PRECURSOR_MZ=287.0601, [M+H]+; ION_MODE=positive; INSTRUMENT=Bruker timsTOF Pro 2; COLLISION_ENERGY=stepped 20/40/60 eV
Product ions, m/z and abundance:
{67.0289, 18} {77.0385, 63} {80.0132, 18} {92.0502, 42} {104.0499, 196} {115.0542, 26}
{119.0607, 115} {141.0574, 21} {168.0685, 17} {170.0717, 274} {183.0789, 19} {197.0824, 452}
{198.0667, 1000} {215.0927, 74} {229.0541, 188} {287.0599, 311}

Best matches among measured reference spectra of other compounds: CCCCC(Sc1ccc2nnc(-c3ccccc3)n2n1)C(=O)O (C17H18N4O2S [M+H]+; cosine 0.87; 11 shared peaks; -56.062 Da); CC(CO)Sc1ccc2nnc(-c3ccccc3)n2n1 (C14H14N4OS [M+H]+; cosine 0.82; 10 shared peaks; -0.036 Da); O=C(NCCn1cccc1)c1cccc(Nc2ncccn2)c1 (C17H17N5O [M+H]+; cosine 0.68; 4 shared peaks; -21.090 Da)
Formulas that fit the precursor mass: C14H16Cl2O2 (+0.3 ppm), C13H10N4O2S (+1.3 ppm), C12H12ClFN2O3 (+2.7 ppm), C11H12FN2O4P (+3.3 ppm); 49 CHNOPSFCl formulas within 10 ppm
What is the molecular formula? C13H10N4O2S
Top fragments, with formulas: 229.0541 C11H9N4S+; 197.0824 C11H9N4+; 77.0385 C6H5+
Which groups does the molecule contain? carboxylic acid; thioether; benzene ring
Compound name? 2-({3-phenyl-[1,2,4]triazolo[4,3-b]pyridazin-6-yl}sulfanyl)acetic acid
Q: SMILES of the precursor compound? c1cc2nnc(-c3ccccc3)n2nc1SCC(=O)O
